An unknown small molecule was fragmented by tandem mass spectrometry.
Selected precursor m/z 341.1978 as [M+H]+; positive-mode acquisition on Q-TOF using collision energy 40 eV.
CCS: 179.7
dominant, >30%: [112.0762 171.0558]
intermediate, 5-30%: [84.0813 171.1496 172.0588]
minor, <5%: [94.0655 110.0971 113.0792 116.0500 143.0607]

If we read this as [M+H]+, the neutral should be 341.1978 - 1.0073 = 340.1905 Da.
Note: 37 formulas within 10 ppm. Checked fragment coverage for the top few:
C19H24N4O2 +1.8 ppm, 93%
C14H25ClN8 +4.3 ppm, 92%
C14H22F2N8 -8.9 ppm, 93%
C15H20N10 +9.7 ppm, 93%
While C19H24N4O2 and C15H20N10 explain an equal share of the peaks, the assignment goes to C19H24N4O2 (+1.8 ppm, RDBE 10).
Peak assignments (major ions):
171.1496 C9H19N2O+, loss of C10H6N2O
171.0558 C10H7N2O+, loss of C9H18N2O
112.0762 C6H10NO+, loss of C13H15N3O
84.0813 C5H10N+, loss of C14H15N3O2; tetrahydropyridinium (piperidine type)
Candidate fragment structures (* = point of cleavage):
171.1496 *N1CCC(C(=O)NCCC)CC1
171.0558 *C(=O)c1ccccc1-c1ncc[nH]1
84.0813 *C1CCN(*)CC1
The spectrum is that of 1-[2-(1H-imidazol-2-yl)benzoyl]-N-propylpiperidine-4-carboxamide, C19H24N4O2, SMILES CCCNC(=O)C1CCN(C(=O)c2ccccc2-c2ncc[nH]2)CC1.
